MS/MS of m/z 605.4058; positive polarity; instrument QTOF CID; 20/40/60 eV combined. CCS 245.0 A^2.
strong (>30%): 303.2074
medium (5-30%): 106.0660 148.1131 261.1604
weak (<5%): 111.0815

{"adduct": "[2M+H]+", "formula": "C18H26N2O2", "fragments": "303.2074 C18H27N2O2+, 261.1604 C15H21N2O2+, 148.1131 C10H14N+, 106.0660 C7H8N+", "smiles": "CC(C)Nc1cccc(CNC(=O)C2(C)CC3CCC2O3)c1"}
